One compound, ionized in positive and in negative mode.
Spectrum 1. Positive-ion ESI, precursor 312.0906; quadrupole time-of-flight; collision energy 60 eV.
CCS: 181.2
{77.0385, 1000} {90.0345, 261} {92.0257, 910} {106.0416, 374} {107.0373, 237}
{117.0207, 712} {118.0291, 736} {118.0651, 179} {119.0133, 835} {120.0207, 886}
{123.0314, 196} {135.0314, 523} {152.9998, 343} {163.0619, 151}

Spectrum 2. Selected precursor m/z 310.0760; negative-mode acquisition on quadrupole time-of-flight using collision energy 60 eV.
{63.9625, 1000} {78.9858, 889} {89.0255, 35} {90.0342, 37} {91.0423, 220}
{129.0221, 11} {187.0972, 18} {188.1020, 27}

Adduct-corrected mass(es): 311.0833 from 312.0906 as [M+H]+, 311.0833 from 310.0760 as [M-H]-.
Formula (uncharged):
C14H17NO5S
What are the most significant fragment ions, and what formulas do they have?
from the [M+H]+ precursor, 120.0207 C7H4O2+; 119.0133 C7H3O2+; 118.0291 C7H4NO+; 92.0257 C6H4O+; 77.0385 C6H5+
Proposed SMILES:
N(C(=O)C1(CC)CC1)c1cc(C(=O)O)cc(S(C)(=O)=O)c1
